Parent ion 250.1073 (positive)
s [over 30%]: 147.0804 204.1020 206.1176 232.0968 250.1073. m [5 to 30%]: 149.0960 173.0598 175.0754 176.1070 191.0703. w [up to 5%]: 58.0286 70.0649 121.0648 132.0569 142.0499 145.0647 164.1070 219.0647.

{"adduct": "[M+H]+", "formula": "C13H15NO4", "fragments": "232.0968 C13H14NO3+; 206.1176 C12H16NO2+; 147.0804 C10H11O+", "rdbe": "7", "smiles": "COc1ccc(C2C(C(=O)O)CC(=O)N2C)cc1", "instrument": "Orbitrap ID-X", "collision_energy": "NCE 20"}
